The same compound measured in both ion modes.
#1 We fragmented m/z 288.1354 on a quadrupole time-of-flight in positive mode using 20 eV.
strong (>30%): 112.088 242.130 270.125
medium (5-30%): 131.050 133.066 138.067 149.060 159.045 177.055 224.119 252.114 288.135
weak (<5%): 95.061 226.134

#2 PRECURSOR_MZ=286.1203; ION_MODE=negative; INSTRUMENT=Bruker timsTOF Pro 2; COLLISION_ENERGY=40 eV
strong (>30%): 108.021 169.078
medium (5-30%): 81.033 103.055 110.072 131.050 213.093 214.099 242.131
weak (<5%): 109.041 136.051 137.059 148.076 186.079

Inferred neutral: 287.1281 from 288.1354 as [M+H]+, 287.1276 from 286.1203 as [M-H]-
Question: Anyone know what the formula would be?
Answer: C15H17N3O3
Question: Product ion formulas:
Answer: from the [M-H]- precursor, 242.131 C14H16N3O-, 214.099 C12H12N3O-, 131.050 C9H7O-, 108.021 C4H2N3O-, 103.055 C8H7-
Question: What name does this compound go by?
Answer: 2-{2-[(1-ethyl-1H-pyrazol-4-yl)carbamoyl]ethyl}benzoic acid
Question: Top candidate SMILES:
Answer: c1cccc(CCC(=O)Nc2cnn(CC)c2)c1C(=O)O
